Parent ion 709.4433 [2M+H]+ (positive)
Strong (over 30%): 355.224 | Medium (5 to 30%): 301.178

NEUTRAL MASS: 354.2168
FORMULA: C19H26N6O
FRAGMENTS: 355.224 C19H27N6O+, 301.178 C15H21N6O+
SMILES: CC(C)c1nnc2n1CCN(C(=O)c1ccnc(NC3CCC3)c1)C2C
NAME: N-cyclobutyl-4-[8-methyl-3-(propan-2-yl)-5H,6H,7H,8H-[1,2,4]triazolo[4,3-a]pyrazine-7-carbonyl]pyridin-2-amine
INSTRUMENT: Bruker timsTOF Pro 2
COLLISION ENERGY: stepped 20/40/60 eV
CCS: 264.2
